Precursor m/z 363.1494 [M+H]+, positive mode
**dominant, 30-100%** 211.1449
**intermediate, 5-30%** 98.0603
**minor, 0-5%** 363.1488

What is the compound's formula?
C17H22N4O3S
Structure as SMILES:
O=C(CN1CCOCC1c1nc(-c2cccs2)no1)NCC1CCC1
Which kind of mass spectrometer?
Bruker timsTOF Pro 2
CE:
20 eV
CCS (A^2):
188.1
